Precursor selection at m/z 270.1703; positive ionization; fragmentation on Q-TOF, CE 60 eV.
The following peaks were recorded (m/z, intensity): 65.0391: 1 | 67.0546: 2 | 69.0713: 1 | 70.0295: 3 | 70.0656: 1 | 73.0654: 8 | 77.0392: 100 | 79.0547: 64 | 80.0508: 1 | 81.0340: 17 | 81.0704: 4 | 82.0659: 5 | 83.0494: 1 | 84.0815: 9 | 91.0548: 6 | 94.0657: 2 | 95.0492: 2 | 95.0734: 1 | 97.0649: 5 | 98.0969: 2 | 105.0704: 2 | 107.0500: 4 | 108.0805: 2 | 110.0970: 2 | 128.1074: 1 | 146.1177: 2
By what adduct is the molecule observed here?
[M+H]+
Which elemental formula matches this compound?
C14H23NO4
Suggested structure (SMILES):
O=C(C1CC2CCC1O2)N1CC(CO)OC(C)(C)C1
